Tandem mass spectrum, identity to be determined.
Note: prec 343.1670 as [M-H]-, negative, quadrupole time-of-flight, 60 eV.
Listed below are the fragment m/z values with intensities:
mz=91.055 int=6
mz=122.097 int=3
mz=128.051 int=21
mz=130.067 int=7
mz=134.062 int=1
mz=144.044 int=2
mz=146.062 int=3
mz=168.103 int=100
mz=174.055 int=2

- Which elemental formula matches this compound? C19H24N2O4
- Annotated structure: Cc1ccccc1C(=O)NCC(=O)N1C(C(=O)O)CC2CCCCC21
